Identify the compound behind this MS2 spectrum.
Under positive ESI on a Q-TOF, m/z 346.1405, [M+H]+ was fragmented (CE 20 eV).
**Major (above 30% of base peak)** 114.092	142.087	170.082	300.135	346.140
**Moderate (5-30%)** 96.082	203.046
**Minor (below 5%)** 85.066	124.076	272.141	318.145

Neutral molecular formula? C17H19N3O5
Annotated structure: COC(=O)c1ccc(-c2noc(CN3CCCCC(O)C3=O)n2)cc1
